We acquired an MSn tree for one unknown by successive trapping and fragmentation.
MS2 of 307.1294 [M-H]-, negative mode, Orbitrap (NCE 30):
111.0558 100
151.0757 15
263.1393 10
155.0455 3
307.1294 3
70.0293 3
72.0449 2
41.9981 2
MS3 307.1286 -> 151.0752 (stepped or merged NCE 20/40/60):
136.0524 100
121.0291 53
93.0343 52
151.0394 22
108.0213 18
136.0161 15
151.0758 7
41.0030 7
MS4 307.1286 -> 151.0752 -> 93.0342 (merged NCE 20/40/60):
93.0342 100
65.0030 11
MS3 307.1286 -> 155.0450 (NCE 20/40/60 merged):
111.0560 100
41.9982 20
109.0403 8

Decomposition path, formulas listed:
C15H19N2O5- -(C9H12O2)-> C6H7N2O3-
{"formula": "C15H20N2O5", "smiles": "COc1cc(CN2CCNC(=O)C2CC(=O)O)cc(OC)c1"}
